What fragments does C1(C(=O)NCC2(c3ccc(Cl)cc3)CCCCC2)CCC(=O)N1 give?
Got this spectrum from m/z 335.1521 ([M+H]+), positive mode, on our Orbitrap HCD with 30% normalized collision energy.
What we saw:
84.0441;100 [C4H6NO+] 125.0150;96 [C7H6Cl+] 129.0656;52 [C5H9N2O2+] 139.0307;30 [C8H8Cl+]
207.0935;21 [C13H16Cl+] 224.1200;13 [C13H19ClN+] 95.0853;10 [C7H11+] 335.1518;8 [C18H24ClN2O2+]
